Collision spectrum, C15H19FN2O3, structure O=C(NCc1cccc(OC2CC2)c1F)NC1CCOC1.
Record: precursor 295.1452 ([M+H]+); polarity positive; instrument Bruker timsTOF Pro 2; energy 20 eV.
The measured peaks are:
intermediate (5 to 30%) at m/z 71.050, 165.071, 182.098.
dominant (over 30%) at m/z 88.076, 295.146.
